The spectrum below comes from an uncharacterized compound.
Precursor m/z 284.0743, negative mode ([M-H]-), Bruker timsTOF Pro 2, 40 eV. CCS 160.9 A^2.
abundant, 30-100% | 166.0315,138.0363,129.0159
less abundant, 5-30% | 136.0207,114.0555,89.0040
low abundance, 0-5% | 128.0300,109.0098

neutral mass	285.0813
fragments	166.0315 C8H5FNO2-, 138.0363 C7H5FNO-, 129.0159 C6H3F2O-
formula	C13H13F2NO4
rdbe	7
smiles	O=C(COc1ccc(F)cc1F)NC1CC(C(=O)O)C1
